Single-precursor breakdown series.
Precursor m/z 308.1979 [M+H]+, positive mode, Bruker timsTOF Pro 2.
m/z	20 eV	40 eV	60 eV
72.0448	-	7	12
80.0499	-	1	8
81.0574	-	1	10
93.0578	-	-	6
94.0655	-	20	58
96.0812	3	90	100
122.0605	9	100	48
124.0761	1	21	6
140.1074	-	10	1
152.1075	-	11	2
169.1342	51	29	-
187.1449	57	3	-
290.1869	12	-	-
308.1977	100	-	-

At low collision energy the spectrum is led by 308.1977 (C16H26N3O3+); at high energy, 96.0812 (C6H10N+) takes over.
Fragments: 290.1869 C16H24N3O2+, 187.1449 C9H19N2O2+, 169.1342 C9H17N2O+, 152.1075 C9H14NO+, 140.1074 C8H14NO+, 124.0761 C7H10NO+, 122.0605 C7H8NO+, 96.0812 C6H10N+
Formula: C16H25N3O3
Smiles: Cc1ccc(O)c(CN2CCCC(O)(CC(=O)N(C)C)C2)n1
